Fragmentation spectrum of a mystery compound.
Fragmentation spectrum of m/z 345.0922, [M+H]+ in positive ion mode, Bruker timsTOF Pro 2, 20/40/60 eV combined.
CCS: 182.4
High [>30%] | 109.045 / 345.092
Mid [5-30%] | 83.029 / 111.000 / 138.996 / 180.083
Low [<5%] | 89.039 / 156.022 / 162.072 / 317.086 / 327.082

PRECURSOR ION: C17H15ClFN4O+
FORMULA: C17H14ClFN4O
GROUPS: amide; benzene ring; aryl fluoride; aryl chloride
SMILES: C(c1ccccc1F)n1nnc(NC(=O)c2cccc(Cl)c2)c1C
NAME: 3-chloro-N-{1-[(2-fluorophenyl)methyl]-5-methyl-1H-1,2,3-triazol-4-yl}benzamide
